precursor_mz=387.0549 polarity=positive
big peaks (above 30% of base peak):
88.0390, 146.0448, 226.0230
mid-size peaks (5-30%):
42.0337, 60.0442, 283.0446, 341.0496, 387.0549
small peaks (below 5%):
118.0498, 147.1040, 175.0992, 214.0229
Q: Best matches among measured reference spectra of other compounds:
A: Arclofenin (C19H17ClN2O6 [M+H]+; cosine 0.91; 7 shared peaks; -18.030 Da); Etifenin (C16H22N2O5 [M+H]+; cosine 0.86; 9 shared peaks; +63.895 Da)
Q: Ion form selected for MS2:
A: [M+H]+
Q: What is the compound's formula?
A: C15H19BrN2O5
Q: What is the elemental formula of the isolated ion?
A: C15H20BrN2O5+
Q: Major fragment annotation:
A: 341.0496 C14H18BrN2O3+; 226.0230 C10H13BrN+; 146.0448 C5H8NO4+; 88.0390 C3H6NO2+; 60.0442 C2H6NO+
Q: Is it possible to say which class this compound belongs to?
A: Amino acids, peptides, and analogues
Q: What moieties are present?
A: carboxylic acid, amide, tertiary amine, benzene ring, aryl bromide
Q: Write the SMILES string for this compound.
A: Brc1c(C)cc(C)c(NC(=O)CN(CC(=O)O)CC(=O)O)c1C
Q: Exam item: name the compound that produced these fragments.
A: Mebrofenin
Q: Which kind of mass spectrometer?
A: Orbitrap ID-X
Q: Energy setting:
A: stepped or merged NCE 15/20/60
